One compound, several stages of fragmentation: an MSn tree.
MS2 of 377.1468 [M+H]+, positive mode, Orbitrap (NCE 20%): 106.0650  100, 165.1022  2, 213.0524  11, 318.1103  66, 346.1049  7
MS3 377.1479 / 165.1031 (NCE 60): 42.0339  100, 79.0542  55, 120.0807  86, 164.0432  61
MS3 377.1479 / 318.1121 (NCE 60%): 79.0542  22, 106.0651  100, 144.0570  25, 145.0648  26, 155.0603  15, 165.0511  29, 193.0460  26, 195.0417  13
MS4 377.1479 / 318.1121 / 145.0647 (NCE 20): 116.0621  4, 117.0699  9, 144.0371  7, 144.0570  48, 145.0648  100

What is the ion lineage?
C20H20F3N2O2+, minus C2H5NO gives C18H15F3NO+, minus C8H6F3N gives C10H9O+
{"formula": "C20H19F3N2O2", "smiles": "CNC(=O)C(NC(=O)C1CC1c1ccc(C(F)(F)F)cc1)c1ccccc1"}
